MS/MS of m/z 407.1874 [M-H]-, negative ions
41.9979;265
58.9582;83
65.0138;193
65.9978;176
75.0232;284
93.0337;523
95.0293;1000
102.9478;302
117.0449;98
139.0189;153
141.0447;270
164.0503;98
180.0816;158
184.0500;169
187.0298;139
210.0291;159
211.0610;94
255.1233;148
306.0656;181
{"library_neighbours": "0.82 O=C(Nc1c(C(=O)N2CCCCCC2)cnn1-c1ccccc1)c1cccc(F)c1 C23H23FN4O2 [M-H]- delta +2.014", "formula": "C23H25FN4O2", "precursor_ion": "C23H24FN4O2-", "fragments": "255.1233 C14H15N4O-, 210.0291 C11H4N3O2-, 184.0500 C10H6N3O-, 141.0447 C9H5N2-, 95.0293 C6H4F-, 93.0337 C6H5O-, 75.0232 C6H3-, 41.9979 CNO-", "rdbe": "13", "smiles": "c1(C(=O)N(CCC)CCC)cnn(-c2ccccc2)c1NC(=O)c1cccc(F)c1", "instrument": "Orbitrap ID-X", "collision_energy": "60% (normalized)"}
